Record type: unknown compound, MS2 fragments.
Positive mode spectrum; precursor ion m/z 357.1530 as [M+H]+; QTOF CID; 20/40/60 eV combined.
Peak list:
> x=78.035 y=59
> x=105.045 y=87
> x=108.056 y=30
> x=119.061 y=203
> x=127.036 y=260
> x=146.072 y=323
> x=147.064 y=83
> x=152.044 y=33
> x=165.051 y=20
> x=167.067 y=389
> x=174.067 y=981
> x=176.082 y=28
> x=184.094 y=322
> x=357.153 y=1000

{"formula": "C19H18F2N4O", "smiles": "Cc1cc2ncc(C(=O)N3CC(Cc4ccc(F)c(F)c4)C3)c(C)n2n1", "name": "3-[(3,4-difluorophenyl)methyl]-1-{2,7-dimethylpyrazolo[1,5-a]pyrimidine-6-carbonyl}azetidine"}
